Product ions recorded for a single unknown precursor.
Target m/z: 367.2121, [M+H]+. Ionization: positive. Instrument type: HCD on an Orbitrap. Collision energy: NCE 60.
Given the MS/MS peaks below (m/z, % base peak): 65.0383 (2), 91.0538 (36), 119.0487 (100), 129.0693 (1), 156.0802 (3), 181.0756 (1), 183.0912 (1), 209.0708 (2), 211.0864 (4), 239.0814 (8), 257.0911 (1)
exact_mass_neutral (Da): 366.2056
Elemental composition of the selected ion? C21H27N4O2+
Can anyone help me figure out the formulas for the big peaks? 239.0814 C14H11N2O2+; 119.0487 C8H7O+; 91.0538 C7H7+
Peak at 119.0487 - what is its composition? C8H7O+
Which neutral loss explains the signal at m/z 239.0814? C7H16N2
Peaks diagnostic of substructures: 91.0538 = benzyl/tropylium
What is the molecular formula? C21H26N4O2
Calc. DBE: 11
Present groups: amide, aniline nitrogen, benzene ring, pyridine, piperidine
Structure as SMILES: CCNC(=O)c1ccc(NCc2cccc(C(=O)N3CCCCC3)c2)nc1
